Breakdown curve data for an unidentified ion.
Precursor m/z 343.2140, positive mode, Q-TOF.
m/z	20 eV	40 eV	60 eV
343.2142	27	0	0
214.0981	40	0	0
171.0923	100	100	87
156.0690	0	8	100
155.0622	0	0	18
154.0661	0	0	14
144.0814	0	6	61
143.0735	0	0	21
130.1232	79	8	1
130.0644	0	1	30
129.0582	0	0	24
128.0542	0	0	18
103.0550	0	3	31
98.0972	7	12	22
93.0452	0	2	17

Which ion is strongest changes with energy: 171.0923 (C11H11N2+) at the low end, 156.0690 (C10H8N2+) at the high end.
ADDUCT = [M+H]+
FRAGMENTS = 214.0981 C12H12N3O+; 171.0923 C11H11N2+; 156.0690 C10H8N2+; 155.0622 C10H7N2+; 154.0661 C11H8N+; 130.1232 C7H16NO+; 130.0644 C9H8N+; 129.0582 C9H7N+
FORMULA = C19H26N4O2
SMILES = COC1CN(C(=O)NC(C)c2ccccc2-n2cccn2)CCC1C
NAME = 3-methoxy-4-methyl-N-{1-[2-(1H-pyrazol-1-yl)phenyl]ethyl}piperidine-1-carboxamide
